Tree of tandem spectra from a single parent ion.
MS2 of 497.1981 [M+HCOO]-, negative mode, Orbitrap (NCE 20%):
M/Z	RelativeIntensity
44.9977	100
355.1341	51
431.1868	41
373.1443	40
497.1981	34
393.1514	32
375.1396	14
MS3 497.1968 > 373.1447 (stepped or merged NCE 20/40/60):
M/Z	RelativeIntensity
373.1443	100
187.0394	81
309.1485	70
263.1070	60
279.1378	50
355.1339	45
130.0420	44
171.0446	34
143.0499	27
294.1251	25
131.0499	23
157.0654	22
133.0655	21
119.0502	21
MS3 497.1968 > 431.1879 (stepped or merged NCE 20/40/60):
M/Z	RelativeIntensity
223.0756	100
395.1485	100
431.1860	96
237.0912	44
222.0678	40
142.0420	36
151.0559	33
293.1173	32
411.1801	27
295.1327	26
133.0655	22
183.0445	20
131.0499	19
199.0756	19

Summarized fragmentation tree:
C25H31F2O8- -(CH3FO2)-> C24H28FO6-
MolecularFormula: C24H30F2O6
Classification: Steroids and steroid derivatives / Hydroxysteroids
Name: Fluocinolone acetonide
Structural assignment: CC1(C)OC2CC3C4CC(F)C5=CC(=O)C=CC5(C)C4(F)C(O)CC3(C)C2(C(=O)CO)O1
